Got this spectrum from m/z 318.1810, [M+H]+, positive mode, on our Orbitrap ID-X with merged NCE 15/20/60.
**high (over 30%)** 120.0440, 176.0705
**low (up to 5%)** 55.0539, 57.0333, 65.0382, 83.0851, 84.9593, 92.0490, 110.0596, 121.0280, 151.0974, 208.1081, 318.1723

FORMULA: C17H23N3O3
SMILES: C1CCCC(C(=O)NNC(=O)c2ccc(NC(=O)CC)cc2)C1
